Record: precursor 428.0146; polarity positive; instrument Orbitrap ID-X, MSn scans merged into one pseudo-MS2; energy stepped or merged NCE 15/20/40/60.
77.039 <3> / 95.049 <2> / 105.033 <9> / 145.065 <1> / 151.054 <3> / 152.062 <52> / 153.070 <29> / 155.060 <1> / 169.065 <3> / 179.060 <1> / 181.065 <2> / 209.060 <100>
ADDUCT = [M+H]+
FORMULA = C20H14INO2
PRECURSOR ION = C20H15INO2+
FRAGMENTS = 209.060 C14H9O2+; 153.070 C12H9+; 152.062 C12H8+; 105.033 C7H5O+; 77.039 C6H5+
SMILES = O=C1c2ccccc2C(O)(c2ccccc2)N1c1ccc(I)cc1
